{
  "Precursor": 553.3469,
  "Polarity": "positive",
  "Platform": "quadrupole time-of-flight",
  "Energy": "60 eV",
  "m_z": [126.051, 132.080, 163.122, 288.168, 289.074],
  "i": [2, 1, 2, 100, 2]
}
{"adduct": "[2M+Na]+", "formula": "C14H23N3O2", "precursor_ion": "C28H46N6NaO4+", "fragments": "288.168 C14H23N3NaO2+", "rdbe": "5", "name": "2-ethoxy-N-[2-(propan-2-yl)-4,5,6,7-tetrahydro-2H-indazol-7-yl]acetamide", "smiles": "CCOCC(=O)NC1CCCc2cn(C(C)C)nc21"}
